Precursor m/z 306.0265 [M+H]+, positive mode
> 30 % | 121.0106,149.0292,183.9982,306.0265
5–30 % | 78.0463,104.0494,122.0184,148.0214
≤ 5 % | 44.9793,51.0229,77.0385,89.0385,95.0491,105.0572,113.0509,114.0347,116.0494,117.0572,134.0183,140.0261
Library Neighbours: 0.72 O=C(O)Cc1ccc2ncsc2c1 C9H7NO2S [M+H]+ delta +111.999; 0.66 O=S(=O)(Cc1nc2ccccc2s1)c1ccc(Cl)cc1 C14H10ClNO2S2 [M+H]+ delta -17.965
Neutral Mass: 305.0190
Candidate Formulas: C14H9ClFN3S (+0.8 ppm), C10H12Cl2F3NO2 (-1.6 ppm), C10H10F2N3O2PS (-2.4 ppm), C6H13ClFN5O2S2 (+3.0 ppm); 29 CHNOPSFCl formulas within 5 ppm
Formula: C14H9ClFN3S
Fragments: 77.0385 C6H5+
Groups: benzene ring, pyridine, thiazole, aryl fluoride, aryl chloride
Smiles: Fc1ccc(Nc2nc(-c3cccc(Cl)c3)cs2)nc1
Name: N-[4-(3-chlorophenyl)-1,3-thiazol-2-yl]-5-fluoropyridin-2-amine
Instrument: Orbitrap ID-X, MSn scans merged into one pseudo-MS2
Collision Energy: merged NCE 20/40/45/60
